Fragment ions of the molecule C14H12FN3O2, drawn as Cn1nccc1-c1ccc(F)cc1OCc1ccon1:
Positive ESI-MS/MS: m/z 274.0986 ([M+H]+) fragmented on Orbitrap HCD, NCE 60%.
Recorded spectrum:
m/z	rel. int.
191.062	999
164.051	579
109.045	63
175.067	57
137.040	55
148.056	35
54.034	34
205.077	25
